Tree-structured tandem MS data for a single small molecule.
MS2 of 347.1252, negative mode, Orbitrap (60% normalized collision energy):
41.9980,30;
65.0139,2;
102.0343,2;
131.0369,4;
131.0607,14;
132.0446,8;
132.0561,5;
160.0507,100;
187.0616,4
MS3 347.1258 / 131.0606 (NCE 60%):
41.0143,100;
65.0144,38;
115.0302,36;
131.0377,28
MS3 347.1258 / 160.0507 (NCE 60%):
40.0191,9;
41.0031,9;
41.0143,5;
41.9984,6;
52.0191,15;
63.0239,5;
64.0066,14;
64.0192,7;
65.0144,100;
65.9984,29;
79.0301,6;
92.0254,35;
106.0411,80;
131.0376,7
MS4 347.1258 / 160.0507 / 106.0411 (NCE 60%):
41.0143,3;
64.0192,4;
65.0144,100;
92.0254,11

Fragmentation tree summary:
C18H15N6O2-, minus C10H8N4O2 gives C8H7N2-
C18H15N6O2-, minus C10H9N3O gives C8H6N3O-, minus C3H2O gives C5H4N3-
adduct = [M-H]-
formula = C18H16N6O2
smiles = Cn1nc(C(=O)N2CCc3nc4cc[nH]n4c(=O)c3C2)c2ccccc21
